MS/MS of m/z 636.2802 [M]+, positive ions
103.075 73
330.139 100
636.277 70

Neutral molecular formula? C30H43ClN5O8+. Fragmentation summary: 103.075 C5H11O2+. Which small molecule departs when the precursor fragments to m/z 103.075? C25H32ClN5O6. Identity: Teglarinad. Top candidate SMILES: COCCOCCOCCOCCOC(=O)OC[n+]1ccc(NC(=NCCCCCCOc2ccc(Cl)cc2)NC#N)cc1. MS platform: Orbitrap ID-X. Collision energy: 20% (normalized).
